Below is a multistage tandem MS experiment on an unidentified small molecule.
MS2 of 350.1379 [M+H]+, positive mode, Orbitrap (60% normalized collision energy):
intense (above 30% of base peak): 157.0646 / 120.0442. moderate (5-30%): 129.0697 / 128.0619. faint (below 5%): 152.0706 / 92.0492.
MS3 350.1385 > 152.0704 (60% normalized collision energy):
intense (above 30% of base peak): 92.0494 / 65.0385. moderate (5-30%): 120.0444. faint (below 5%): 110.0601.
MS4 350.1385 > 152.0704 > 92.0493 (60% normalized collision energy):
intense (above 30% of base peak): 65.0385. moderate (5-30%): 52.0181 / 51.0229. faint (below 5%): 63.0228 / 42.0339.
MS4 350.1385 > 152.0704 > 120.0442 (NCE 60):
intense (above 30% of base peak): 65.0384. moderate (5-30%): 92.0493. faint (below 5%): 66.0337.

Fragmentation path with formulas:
C21H20NO4+ -(C13H10O2)-> C8H10NO2+ -(C2H4O2)-> C6H6N+
C21H20NO4+ -(C13H10O2)-> C8H10NO2+ -(CH4O)-> C7H6NO+
formula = C21H19NO4
smiles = COC(=O)c1ccccc1NC(=O)CCc1ccc(-c2ccccc2)o1
